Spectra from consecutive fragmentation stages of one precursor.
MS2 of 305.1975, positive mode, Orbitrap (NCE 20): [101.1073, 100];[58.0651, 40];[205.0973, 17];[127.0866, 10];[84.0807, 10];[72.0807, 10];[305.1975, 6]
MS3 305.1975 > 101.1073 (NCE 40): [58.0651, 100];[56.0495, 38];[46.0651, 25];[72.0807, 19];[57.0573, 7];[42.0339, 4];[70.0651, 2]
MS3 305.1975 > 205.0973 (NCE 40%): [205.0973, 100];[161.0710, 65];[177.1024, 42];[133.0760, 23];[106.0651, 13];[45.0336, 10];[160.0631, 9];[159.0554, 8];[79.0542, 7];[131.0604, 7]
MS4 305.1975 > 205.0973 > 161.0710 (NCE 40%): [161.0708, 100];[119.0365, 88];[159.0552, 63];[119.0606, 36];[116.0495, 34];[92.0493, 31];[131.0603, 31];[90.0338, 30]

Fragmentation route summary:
C16H25N4O2+ -(C11H12N2O2)-> C5H13N2+
C16H25N4O2+ -(C5H12N2)-> C11H13N2O2+ -(C2H4O)-> C9H9N2O+
Q: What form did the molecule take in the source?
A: [M+H]+
Q: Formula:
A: C16H24N4O2
Q: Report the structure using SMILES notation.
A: CN(C)C1CN(C(=O)Nc2cccc(N3CCOCC3)c2)C1
